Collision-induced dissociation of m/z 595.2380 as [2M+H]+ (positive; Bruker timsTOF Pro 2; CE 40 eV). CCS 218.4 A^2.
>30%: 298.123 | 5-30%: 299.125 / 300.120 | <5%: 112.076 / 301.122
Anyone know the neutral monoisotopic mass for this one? 297.1147. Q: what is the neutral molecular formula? C13H19N3O3S. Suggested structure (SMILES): CN1CC(N(C)c2ccc(S(C)(=O)=O)cn2)CCC1=O.
